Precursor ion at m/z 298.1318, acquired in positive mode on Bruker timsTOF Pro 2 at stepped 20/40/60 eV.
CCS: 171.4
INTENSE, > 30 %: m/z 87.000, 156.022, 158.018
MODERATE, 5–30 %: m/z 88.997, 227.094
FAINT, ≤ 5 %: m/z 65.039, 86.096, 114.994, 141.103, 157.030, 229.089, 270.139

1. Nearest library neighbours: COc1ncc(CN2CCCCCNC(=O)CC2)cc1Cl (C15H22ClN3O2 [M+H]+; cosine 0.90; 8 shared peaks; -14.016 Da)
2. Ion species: [M+H]+
3. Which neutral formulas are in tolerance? C14H20ClN3O2 (+0.4 ppm), C10H18F3N5S (+3.4 ppm), C12H24FNO2S2 (+4.3 ppm), C12H16F5N3 (-6.4 ppm), C15H23NOS2 (+8.1 ppm); 26 CHNOPSFCl formulas within 10 ppm
4. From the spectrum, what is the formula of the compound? C14H20ClN3O2
5. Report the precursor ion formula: C14H21ClN3O2+
6. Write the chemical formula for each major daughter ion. 227.094 C11H16ClN2O+; 156.022 C7H7ClNO+; 141.103 C7H13N2O+
7. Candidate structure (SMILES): CCC1C(=O)NCCCN1Cc1cnc(OC)c(Cl)c1
